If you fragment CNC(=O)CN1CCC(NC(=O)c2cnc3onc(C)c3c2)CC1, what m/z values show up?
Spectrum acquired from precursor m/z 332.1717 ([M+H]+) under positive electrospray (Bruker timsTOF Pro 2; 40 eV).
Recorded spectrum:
+, <5% at m/z 173.0715.
++, 5-30% at m/z 96.0817 [C6H10N+] / 133.0400 [C7H5N2O+] / 134.0243 / 244.1090 [C13H14N3O2+] / 273.1350 [C14H17N4O2+].
+++, >30% at m/z 161.0352 [C8H5N2O2+] / 230.0930 [C12H12N3O2+].
Ion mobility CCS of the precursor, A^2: 187.3
